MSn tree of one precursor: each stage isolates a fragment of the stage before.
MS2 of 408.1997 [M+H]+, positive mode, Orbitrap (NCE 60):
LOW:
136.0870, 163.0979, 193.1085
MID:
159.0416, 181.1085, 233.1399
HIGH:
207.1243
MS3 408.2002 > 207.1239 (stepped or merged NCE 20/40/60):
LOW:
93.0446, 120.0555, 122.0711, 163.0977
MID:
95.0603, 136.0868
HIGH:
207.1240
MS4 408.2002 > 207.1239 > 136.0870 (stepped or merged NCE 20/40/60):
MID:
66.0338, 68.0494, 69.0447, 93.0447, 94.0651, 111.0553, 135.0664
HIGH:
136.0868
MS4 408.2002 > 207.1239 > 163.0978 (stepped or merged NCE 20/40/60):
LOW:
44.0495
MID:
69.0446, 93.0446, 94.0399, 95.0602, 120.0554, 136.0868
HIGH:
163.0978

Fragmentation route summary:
C20H25F3N5O+ -(C10H10F3N)-> C10H15N4O+ -(C3H5NO)-> C7H10N3+
C20H25F3N5O+ -(C10H10F3N)-> C10H15N4O+ -(C2H4O)-> C8H11N4+
Which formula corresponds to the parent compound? C20H24F3N5O
Assigned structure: FC(F)(F)c1cccc(CN2CCN(c3nccc(N4CCOCC4)n3)CC2)c1
